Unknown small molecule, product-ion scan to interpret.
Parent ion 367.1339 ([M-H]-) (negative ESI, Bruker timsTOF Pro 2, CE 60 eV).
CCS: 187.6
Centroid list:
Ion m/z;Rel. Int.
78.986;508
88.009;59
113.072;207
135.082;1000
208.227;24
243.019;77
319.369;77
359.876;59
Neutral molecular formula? C17H24N2O5S
SMILES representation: COc1cc(CC(=O)NC(C)C(=O)N2CCS(=O)(=O)CC2)ccc1C
